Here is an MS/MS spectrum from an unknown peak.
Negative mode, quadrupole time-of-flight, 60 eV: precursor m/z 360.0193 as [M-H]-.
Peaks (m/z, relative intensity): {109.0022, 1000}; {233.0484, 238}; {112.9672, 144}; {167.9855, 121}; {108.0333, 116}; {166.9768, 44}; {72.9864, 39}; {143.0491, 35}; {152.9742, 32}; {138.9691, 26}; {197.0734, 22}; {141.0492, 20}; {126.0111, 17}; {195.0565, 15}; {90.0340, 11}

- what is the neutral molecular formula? C14H11ClF3N3OS
- Identify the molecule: 1-[(2-chlorophenyl)methyl]-N-[5-(trifluoromethyl)-1,3,4-thiadiazol-2-yl]cyclopropane-1-carboxamide
- SMILES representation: s1c(NC(=O)C2(Cc3ccccc3Cl)CC2)nnc1C(F)(F)F
